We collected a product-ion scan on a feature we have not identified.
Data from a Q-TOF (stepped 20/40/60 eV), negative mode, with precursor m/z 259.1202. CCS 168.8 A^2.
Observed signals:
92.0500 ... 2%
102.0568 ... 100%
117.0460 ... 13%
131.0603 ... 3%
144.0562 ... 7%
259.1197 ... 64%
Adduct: [M-H]-
Formula: C13H16N4O2
Smiles: CC(C(=O)O)N(C)Cc1cnn(-c2ccccc2)n1
